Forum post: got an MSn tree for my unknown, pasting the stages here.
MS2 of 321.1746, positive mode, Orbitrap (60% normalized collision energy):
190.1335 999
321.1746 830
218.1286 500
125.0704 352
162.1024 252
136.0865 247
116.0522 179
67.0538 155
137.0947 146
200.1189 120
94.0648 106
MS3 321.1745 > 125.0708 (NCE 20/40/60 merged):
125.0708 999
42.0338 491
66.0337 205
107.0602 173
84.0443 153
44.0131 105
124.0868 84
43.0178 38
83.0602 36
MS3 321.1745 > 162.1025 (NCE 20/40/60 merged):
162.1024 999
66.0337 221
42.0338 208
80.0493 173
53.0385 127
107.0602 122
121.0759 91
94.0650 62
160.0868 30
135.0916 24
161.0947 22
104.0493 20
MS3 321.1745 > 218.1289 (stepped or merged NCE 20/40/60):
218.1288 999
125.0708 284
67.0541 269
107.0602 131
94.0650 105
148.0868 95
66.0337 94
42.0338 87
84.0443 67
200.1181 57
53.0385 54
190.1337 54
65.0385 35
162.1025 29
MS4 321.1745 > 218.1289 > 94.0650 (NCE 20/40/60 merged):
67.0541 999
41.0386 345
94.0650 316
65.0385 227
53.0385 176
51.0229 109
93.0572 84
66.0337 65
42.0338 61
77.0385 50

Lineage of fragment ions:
C16H25N4OS+ -(C10H16N2S)-> C6H9N2O+
C16H25N4OS+ -(C7H13NOS)-> C9H12N3+
C16H25N4OS+ -(C4H9NS)-> C12H16N3O+ -(C6H8N2O)-> C6H8N+
- Which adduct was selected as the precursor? [M+H]+
- Predicted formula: C16H24N4OS
- What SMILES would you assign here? C(=O)(C1CCCN(c2cc(C)nc(C)n2)C1)N1CCSCC1
